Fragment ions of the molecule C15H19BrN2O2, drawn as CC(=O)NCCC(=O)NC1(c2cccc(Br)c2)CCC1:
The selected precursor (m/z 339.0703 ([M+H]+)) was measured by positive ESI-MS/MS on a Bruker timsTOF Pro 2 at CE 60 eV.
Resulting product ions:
dominant [over 30%]: 102.0468 / 115.0546 / 129.0705 | intermediate [5 to 30%]: 72.0448 / 114.0559 / 128.0626 / 168.9658 / 180.9650 | minor [up to 5%]: 90.0468 / 101.0389 / 127.0549
Ion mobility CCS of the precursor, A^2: 174.9
